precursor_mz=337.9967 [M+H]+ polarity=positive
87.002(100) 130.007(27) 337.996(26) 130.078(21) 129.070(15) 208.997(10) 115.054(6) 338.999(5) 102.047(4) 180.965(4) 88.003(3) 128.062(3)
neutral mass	336.9884
formula	C13H12BrN3OS
fragments	130.078 C10H10+; 130.007 C3H4N3OS+; 87.002 C2H3N2S+
smiles	O=C(NC1(c2cccc(Br)c2)CCC1)c1cnns1
instrument	Bruker timsTOF Pro 2
collision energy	stepped 20/40/60 eV
